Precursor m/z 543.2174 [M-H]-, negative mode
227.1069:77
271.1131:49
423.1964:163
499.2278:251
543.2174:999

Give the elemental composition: C33H33FO6
Q: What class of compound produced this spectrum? Diphenylethers
Functional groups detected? carboxylic acid; phenol; benzene ring; aryl fluoride
Name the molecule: Etalocib
Connectivity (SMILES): c1(OCCCOc2cc(O)c(-c3ccc(F)cc3)cc2CC)cccc(Oc2ccccc2C(=O)O)c1CCC
Instrument: Orbitrap ID-X
Collision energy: NCE 20
